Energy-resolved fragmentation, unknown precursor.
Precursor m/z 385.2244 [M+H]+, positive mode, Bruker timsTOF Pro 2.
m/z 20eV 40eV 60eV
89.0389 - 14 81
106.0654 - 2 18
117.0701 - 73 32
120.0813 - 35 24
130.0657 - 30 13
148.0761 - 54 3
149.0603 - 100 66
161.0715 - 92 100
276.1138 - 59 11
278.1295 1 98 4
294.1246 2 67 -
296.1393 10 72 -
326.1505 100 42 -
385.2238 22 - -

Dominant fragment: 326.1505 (C18H20N3O3+) at low energy, 161.0715 (C9H9N2O+) at high energy.
Q: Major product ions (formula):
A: 326.1505 C18H20N3O3+, 296.1393 C17H18N3O2+, 294.1246 C17H16N3O2+, 278.1295 C17H16N3O+, 276.1138 C17H14N3O+, 161.0715 C9H9N2O+, 149.0603 C9H9O2+, 148.0761 C9H10NO+
Q: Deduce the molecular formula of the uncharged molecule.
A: C21H28N4O3
Q: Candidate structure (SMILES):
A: c1nn2c(c1C(=O)NC(C)C)CC(CNC(=O)c1ccc(COC)cc1)CC2
